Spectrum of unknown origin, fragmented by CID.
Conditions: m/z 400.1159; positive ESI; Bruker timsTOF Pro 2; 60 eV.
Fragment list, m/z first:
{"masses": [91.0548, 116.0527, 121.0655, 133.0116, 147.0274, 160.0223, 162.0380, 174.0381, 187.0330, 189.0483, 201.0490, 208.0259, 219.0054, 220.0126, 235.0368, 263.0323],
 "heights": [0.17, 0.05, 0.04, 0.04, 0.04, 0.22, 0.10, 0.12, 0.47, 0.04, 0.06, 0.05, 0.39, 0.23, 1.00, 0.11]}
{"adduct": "[M+H]+", "formula": "C20H21N3O2S2", "smiles": "COc1ccccc1CNC(=O)CSc1ncnc2sc3c(c12)CCCC3"}
